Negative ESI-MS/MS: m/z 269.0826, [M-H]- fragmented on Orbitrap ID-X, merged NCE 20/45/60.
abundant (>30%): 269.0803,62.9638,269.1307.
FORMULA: C16H14O4
